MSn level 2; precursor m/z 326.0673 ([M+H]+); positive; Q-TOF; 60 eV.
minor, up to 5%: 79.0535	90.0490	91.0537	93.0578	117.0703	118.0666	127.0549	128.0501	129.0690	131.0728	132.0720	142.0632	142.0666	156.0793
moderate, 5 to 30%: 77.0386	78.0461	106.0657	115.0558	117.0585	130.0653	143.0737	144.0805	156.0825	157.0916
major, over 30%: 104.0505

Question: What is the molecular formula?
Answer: C12H14F3NO4S
Question: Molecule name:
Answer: (3-{[(2-trifluoromethanesulfonylphenyl)amino]methyl}oxetan-3-yl)methanol
Question: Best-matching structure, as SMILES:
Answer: O=S(=O)(c1ccccc1NCC1(CO)COC1)C(F)(F)F
